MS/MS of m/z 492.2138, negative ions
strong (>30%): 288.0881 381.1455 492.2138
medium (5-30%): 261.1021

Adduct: [M-H]-
Candidate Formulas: C22H38Cl2FN5S (+0.4 ppm), C19H33ClFN7O5 (-1.0 ppm), C20H37ClN5O5P (-2.0 ppm), C28H27N7O2 (-3.1 ppm); 109 CHNOPSFCl formulas within 5 ppm
Formula: C28H27N7O2
Precursor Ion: C28H26N7O2-
Fragments: 381.1455 C22H17N6O-; 288.0881 C16H10N5O-; 261.1021 C17H13N2O-
Name: JNK-IN-7
Smiles: CN(C)CC=CC(=O)Nc1cccc(C(=O)Nc2ccc(Nc3nccc(-c4cccnc4)n3)cc2)c1
Instrument: Orbitrap ID-X, MSn scans merged into one pseudo-MS2
Collision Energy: merged NCE 20/30/40/60
